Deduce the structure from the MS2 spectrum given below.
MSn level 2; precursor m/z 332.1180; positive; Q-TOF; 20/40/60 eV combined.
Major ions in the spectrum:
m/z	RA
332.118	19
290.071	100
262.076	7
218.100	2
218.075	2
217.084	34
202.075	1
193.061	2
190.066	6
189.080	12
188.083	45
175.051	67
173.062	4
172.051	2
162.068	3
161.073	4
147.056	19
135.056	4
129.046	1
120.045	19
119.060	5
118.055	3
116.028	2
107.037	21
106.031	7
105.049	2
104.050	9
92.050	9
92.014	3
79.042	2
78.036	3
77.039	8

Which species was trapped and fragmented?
[M+H]+
Which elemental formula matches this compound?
C15H17N5O2S
Structure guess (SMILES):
CCCc1noc2nc(CC)cc(C(=O)N(C)c3nncs3)c12
Identify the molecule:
6-ethyl-N-methyl-3-propyl-N-(1,3,4-thiadiazol-2-yl)-[1,2]oxazolo[5,4-b]pyridine-4-carboxamide
